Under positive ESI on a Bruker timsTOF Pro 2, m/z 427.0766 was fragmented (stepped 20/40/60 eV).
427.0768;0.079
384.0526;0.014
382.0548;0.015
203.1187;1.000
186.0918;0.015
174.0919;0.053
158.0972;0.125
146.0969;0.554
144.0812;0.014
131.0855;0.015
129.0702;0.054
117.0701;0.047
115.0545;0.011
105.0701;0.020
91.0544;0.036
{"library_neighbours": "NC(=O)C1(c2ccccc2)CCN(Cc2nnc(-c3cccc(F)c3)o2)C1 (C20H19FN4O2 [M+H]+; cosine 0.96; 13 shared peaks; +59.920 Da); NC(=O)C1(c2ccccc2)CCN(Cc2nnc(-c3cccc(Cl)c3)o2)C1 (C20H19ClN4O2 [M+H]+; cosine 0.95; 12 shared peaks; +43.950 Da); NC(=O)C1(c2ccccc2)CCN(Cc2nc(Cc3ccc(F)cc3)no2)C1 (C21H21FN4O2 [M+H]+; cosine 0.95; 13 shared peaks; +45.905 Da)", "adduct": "[M+H]+", "formula": "C20H19BrN4O2", "fragments": "203.1187 C12H15N2O+, 174.0919 C11H12NO+, 158.0972 C11H12N+, 146.0969 C10H12N+, 129.0702 C10H9+, 117.0701 C9H9+, 91.0544 C7H7+", "rdbe": "13", "smiles": "NC(=O)C1(c2ccccc2)CCN(Cc2nc(-c3cccc(Br)c3)no2)C1"}
